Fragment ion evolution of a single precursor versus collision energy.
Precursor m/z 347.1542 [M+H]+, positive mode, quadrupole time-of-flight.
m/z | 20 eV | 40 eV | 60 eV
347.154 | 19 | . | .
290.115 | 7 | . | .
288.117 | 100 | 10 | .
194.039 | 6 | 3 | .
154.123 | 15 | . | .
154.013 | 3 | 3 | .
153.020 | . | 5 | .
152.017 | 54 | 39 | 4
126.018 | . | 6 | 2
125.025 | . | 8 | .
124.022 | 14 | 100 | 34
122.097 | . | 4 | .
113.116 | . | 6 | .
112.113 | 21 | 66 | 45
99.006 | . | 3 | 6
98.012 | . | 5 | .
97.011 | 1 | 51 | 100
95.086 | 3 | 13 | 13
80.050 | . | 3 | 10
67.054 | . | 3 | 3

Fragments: 288.117 C15H18N3OS+, 154.123 C9H16NO+, 124.022 C6H6NS+, 112.113 C7H14N+, 95.086 C7H11+, 80.050 C5H6N+
Formula: C17H22N4O2S
Name: N-{1-[5-(4-cyclopropyl-1,3-thiazol-5-yl)-1,2,4-oxadiazol-3-yl]cycloheptyl}acetamide
Smiles: CC(=O)NC1(c2noc(-c3scnc3C3CC3)n2)CCCCCC1
